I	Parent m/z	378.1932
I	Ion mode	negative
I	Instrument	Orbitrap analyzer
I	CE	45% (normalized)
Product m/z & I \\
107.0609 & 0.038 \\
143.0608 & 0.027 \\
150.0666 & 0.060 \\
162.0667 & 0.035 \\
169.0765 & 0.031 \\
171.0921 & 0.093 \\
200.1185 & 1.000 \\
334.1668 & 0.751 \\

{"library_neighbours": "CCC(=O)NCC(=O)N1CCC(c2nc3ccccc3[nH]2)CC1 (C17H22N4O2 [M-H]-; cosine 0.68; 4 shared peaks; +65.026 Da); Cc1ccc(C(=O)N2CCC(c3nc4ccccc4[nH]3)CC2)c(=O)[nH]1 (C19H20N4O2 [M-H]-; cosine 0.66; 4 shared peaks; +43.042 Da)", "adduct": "[M-H]-", "neutral_mass": "379.2008", "formula": "C21H25N5O2", "smiles": "CC1Cc2c(C(=O)N3CCC(c4c[nH]c5ncccc45)CC3)n[nH]c2C(C)O1"}
